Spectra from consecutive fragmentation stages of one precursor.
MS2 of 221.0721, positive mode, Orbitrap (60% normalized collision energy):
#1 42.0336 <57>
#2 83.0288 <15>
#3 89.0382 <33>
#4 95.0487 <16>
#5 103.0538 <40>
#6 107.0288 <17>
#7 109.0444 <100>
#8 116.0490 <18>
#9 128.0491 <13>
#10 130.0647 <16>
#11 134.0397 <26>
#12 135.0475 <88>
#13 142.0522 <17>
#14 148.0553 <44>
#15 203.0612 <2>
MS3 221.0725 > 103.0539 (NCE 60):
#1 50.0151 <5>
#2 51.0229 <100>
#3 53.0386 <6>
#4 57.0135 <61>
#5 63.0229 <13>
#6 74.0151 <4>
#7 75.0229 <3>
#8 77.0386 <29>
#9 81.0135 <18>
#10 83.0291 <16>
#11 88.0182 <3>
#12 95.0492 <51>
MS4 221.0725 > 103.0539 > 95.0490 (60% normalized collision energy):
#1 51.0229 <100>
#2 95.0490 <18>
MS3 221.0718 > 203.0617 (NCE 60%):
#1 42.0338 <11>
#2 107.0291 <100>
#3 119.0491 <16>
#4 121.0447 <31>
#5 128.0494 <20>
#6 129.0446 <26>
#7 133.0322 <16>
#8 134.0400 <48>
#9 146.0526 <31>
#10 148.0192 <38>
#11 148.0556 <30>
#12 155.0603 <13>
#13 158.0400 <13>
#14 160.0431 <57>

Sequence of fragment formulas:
C11H10FN2O2+ -(H2O)-> C11H8FN2O+
How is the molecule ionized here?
[M+H]+
What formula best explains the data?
C11H9FN2O2
Please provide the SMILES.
Cn1cc(-c2ccc(F)c(C(=O)O)c2)cn1
